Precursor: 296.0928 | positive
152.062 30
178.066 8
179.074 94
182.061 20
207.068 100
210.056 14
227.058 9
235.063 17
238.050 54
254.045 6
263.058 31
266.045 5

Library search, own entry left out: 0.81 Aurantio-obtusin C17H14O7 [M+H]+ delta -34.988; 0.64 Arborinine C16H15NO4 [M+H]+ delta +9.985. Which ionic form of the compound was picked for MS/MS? [M+H]+. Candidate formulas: C9H15ClFN5O3 (+2.6 ppm), C15H18FNS2 (-3.2 ppm), C17H13NO4 (+3.6 ppm), C8H18N5O3PS (-4.3 ppm), C15H10FN5O (-4.8 ppm); 20 CHNOPSFCl formulas within 5 ppm. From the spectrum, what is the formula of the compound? C17H13NO4. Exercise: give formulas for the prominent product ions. 263.058 C16H9NO3+, 238.050 C14H8NO3+, 207.068 C14H9NO+. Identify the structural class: Alkaloids and derivatives / Aristolactams. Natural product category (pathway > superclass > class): Alkaloids > Tyrosine alkaloids > Aporphine alkaloids. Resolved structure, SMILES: COc1c(OC)c(O)c2c3c(cc4ccccc42)NC(=O)c13. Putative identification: Piperolactam D. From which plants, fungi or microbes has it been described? Piper kadsura, Piper caninum, Piper bantamense, Piper attenuatum, among others. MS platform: Orbitrap ID-X. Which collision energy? 60% (normalized).
